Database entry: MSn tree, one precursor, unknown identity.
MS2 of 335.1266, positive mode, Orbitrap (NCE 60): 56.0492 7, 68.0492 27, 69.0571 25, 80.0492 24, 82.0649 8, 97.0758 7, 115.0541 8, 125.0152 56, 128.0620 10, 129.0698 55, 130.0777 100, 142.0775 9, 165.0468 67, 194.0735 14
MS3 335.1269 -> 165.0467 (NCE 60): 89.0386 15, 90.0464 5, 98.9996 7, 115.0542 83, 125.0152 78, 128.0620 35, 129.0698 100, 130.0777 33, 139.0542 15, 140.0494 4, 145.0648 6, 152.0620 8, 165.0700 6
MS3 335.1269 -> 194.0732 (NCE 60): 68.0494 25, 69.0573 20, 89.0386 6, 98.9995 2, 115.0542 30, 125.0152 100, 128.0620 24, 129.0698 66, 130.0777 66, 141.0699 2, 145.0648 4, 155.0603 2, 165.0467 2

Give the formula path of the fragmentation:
C16H20ClN4O2+ -(C6H10N4O2)-> C10H10Cl+
C16H20ClN4O2+ -(C5H7N3O2)-> C11H13ClN+
1. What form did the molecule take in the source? [M+H]+
2. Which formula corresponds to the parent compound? C16H19ClN4O2
3. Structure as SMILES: O=C(O)Cn1cc(CCN2CCCC2c2cccc(Cl)c2)nn1
